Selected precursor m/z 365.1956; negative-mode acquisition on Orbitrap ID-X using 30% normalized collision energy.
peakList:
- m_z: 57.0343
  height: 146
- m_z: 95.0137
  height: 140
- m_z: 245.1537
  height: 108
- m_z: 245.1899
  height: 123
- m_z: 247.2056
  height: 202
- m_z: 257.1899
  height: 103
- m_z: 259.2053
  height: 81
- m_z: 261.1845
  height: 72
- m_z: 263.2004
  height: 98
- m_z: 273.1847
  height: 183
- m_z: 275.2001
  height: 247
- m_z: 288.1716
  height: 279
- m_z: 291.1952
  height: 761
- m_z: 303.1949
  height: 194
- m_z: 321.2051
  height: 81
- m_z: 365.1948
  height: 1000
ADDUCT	[M-H]-
FORMULA	C20H30O6
CLASS	Organoheterocyclic compounds > Dihydrofurans > Furanones
GROUPS	lactone, alcohol, epoxide
SMILES	CC1CCC2(C)C(CC(O)C(O)C23CO3)C1(C)CCC1=CC(=O)OC1O
